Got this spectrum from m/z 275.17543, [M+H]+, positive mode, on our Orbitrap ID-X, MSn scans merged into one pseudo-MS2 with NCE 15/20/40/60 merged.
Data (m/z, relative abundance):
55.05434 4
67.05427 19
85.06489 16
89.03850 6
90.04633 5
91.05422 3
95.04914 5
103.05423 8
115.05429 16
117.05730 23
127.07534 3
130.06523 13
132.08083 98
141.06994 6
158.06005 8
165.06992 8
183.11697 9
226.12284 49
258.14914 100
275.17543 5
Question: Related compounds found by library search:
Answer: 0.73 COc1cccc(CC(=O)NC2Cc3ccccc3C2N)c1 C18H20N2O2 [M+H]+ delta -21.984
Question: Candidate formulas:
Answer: C16H22N2O2 (+0.1 ppm), C13H23FN2O3 (-4.1 ppm), C11H22F4N2O (+4.8 ppm); 5 CHNOPSFCl formulas within 5 ppm
Question: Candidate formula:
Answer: C16H22N2O2
Question: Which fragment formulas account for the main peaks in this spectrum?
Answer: 258.14914 C16H20NO2+, 226.12284 C15H16NO+, 132.08083 C9H10N+, 130.06523 C9H8N+, 117.05730 C8H7N+, 115.05429 C9H7+, 85.06489 C5H9O+, 67.05427 C5H7+
Question: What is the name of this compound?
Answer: N-[(1R,2R)-1-amino-2,3-dihydro-1H-inden-2-yl]-2-(1-methoxycyclobutyl)acetamide
Question: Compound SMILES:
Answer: COC1(CC(=O)NC2Cc3ccccc3C2N)CCC1
